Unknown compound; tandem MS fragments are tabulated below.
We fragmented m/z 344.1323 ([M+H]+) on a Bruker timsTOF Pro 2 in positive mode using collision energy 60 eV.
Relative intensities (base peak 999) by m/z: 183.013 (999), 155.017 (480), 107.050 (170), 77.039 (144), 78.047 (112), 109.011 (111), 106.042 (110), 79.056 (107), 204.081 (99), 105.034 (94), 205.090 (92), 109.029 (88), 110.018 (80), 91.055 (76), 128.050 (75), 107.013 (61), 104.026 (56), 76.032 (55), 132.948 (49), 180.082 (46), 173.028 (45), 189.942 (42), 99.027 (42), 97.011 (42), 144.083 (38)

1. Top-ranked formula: C19H21NO3S
2. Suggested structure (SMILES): CC1CCCN(C(=O)c2cccc(S(C)(=O)=O)c2)c2ccccc21
